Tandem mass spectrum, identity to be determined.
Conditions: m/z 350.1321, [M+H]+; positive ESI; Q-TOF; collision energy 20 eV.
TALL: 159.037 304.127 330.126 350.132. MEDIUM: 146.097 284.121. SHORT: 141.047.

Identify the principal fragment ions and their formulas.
330.126 C17H17FN3O3+, 304.127 C16H16F2N3O+, 159.037 C6H5F2N2O+, 146.097 C10H12N+
Characteristic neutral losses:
FH (hydrogen fluoride) to 330.126; CH2O2 (formic acid (or H2O + CO)) to 304.127
Deduce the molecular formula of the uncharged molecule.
C17H17F2N3O3
How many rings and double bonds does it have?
10
What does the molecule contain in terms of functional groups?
carboxylic acid; amide; benzene ring; pyrrolidine; pyrazole
Predicted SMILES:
n1(C)ncc(C(=O)N2CCC(C(=O)O)(c3ccccc3)C2)c1C(F)F
